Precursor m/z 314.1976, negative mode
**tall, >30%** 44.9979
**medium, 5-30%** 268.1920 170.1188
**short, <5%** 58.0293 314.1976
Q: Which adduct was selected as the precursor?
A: [M+HCOO]-
Q: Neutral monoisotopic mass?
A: 269.1991
Q: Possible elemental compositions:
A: C15H27NO3 (+1.1 ppm)
Q: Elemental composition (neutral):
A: C15H27NO3
Q: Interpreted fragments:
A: 268.1920 C15H26NO3-, 170.1188 C9H16NO2-, 58.0293 C2H4NO-
Q: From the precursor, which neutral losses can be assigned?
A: CH2O2 (formic acid from the adduct) to 268.1920
Q: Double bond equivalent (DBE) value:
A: 3
Q: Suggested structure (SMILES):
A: CC(NC(=O)CC1(O)CCCCC1)C1CCOCC1
Q: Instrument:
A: Orbitrap ID-X
Q: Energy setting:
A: stepped or merged NCE 15/20/60
